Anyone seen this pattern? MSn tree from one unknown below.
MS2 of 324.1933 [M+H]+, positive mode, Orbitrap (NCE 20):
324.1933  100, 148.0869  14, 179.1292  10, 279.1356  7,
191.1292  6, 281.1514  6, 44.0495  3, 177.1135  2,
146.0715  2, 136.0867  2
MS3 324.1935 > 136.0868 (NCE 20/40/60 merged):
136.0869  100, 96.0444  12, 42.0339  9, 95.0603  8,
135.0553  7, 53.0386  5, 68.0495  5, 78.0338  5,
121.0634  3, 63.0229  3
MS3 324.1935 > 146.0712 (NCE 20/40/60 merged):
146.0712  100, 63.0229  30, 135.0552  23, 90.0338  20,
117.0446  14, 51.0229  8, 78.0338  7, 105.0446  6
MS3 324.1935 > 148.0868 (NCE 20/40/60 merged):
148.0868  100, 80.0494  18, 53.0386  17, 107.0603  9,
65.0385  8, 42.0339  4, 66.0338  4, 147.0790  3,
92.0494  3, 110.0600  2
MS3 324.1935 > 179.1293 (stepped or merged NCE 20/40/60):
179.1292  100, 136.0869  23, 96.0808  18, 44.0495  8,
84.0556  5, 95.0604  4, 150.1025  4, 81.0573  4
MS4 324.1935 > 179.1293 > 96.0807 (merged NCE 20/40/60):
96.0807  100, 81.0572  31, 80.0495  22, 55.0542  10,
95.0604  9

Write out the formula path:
C17H22N7+ -(C10H12N4)-> C7H10N3+
C17H22N7+ -(C9H14N4)-> C8H8N3+
C17H22N7+ -(C9H12N4)-> C8H10N3+
C17H22N7+ -(C8H7N3)-> C9H15N4+ -(C3H5N3)-> C6H10N+
Formula	C17H21N7
Smiles	Cc1nc(C2CN(C)CC23CN(c2ccc(C#N)c(C)n2)C3)n[nH]1
Name	2-methyl-6-[6-methyl-8-(5-methyl-4H-1,2,4-triazol-3-yl)-2,6-diazaspiro[3.4]octan-2-yl]pyridine-3-carbonitrile
